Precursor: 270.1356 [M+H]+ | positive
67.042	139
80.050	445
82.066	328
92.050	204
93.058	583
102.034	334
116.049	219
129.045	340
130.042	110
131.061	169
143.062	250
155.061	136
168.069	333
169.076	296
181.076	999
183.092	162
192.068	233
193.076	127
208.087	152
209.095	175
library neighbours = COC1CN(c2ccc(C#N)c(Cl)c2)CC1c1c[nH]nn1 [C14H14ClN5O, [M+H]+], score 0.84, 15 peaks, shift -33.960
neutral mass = 269.1277
formula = C14H15N5O
fragments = 181.076 C12H9N2+, 169.076 C11H9N2+, 168.069 C11H8N2+, 129.045 C8H5N2+, 102.034 C7H4N+, 93.058 C6H7N+, 82.066 C5H8N+, 80.050 C5H6N+
smiles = COC1CN(c2ccc(C#N)cc2)CC1c1c[nH]nn1
instrument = Bruker timsTOF Pro 2
collision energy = 40 eV
